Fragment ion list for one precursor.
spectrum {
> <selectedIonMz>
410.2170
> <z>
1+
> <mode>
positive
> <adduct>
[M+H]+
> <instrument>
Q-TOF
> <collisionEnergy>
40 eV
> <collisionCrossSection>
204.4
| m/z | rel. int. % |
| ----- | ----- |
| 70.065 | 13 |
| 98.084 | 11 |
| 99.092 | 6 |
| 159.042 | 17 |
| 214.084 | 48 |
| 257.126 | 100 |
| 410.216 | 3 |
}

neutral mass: 409.2089
precursor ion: C20H27F3N5O+
fragments: 257.126 C13H16F3N2+, 214.084 C11H11F3N+, 159.042 C8H6F3+
formula: C20H26F3N5O
rdbe: 9
groups: amide; tertiary amine; benzene ring; piperazine; pyrazole; trifluoromethyl
smiles: Cc1nn(C)c(C)c1NC(=O)CN1CCN(Cc2ccc(C(F)(F)F)cc2)CC1
